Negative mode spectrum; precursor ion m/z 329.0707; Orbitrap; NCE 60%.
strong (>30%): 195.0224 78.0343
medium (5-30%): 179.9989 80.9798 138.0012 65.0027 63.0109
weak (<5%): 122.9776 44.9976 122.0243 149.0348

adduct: [M-H]-
neutral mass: 330.0787
formula: C15H14N4O3S
fragments: 195.0224 C8H7N2O2S-, 179.9989 C7H4N2O2S-, 78.0343 C5H4N-
smiles: Cn1c(=O)c2cc(C(=O)NCc3cccnc3)sc2n(C)c1=O
